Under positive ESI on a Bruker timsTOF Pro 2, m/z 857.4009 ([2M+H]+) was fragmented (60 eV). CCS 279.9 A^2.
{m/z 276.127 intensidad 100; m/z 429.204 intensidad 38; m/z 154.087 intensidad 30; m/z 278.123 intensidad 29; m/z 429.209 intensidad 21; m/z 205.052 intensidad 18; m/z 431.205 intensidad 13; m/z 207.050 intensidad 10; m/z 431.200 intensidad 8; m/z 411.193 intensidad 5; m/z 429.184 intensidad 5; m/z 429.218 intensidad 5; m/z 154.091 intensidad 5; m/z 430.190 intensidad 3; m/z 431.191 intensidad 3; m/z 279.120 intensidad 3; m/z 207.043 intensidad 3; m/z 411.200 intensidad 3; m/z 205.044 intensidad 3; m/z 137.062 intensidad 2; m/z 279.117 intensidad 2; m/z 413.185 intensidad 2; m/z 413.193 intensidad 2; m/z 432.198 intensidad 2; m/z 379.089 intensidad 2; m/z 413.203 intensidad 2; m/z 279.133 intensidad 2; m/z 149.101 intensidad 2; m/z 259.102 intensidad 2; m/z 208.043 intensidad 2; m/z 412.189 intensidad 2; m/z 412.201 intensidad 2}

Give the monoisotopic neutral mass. 428.1979. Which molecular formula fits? C23H29ClN4O2. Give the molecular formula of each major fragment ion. 276.127 C15H19ClN3+; 205.052 C11H10ClN2+; 154.087 C8H12NO2+. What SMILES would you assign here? CC1(C)Cc2c(cnn2-c2ccccc2Cl)CN(C(=O)CCC2(C)CCC(=O)N2)C1.
